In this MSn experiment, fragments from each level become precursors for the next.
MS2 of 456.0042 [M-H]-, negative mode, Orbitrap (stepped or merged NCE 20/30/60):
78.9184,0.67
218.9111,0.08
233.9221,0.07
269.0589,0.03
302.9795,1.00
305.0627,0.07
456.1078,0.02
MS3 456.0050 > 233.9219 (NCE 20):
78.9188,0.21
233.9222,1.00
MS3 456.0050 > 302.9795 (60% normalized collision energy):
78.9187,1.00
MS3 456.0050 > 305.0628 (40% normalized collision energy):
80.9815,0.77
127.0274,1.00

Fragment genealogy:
C17H19BrN3O3S2- -(C11H14N2OS)-> C6H5BrNO2S-
C17H19BrN3O3S2- -(C7H7NOS)-> C10H12BrN2O2S-
From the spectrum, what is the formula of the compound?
C17H20BrN3O3S2
Best-matching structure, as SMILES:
c1ccsc1C(C)NC(=O)N1CCN(S(=O)(=O)c2cccc(Br)c2)CC1
